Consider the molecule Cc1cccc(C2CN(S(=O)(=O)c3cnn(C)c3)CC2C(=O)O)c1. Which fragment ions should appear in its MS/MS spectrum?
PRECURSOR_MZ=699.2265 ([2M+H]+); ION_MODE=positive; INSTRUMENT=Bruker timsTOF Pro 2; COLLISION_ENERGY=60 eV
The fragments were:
145.0073 | 1.000 (C4H5N2O2S+)
222.0585 | 0.971 (C11H12NO2S+)
186.0902 | 0.450
143.0854 | 0.335 (C11H11+)
170.0978 | 0.231 (C12H12N+)
159.0828 | 0.195
131.0870 | 0.183 (C10H11+)
128.0648 | 0.127
168.0837 | 0.127 (C9H14NS+)
81.0455 | 0.115 (C4H5N2+)
105.0699 | 0.115 (C8H9+)
